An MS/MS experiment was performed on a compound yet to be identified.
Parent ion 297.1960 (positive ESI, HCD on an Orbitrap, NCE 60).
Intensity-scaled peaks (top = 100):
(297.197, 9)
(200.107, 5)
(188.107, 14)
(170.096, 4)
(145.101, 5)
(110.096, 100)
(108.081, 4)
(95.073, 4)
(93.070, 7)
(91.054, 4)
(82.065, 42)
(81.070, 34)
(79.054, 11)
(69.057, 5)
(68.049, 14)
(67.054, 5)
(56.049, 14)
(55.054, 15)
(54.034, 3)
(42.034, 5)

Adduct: [M+H]+
Neutral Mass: 296.1889
Formula: C19H24N2O
Rdbe: 9
Class: Isoquinolones and derivatives
Name: Palonosetron
Smiles: O=C1c2cccc3c2C(CCC3)CN1C1CN2CCC1CC2
